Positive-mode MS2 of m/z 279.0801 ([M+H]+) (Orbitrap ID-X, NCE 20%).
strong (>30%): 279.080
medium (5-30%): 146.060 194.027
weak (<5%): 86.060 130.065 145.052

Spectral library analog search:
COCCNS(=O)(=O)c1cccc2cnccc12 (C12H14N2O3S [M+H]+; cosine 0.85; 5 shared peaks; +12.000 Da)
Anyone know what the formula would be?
C13H14N2O3S
Rings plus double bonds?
8
Proposed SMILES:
O=S(=O)(c1cccc2cnccc12)N1CCOCC1
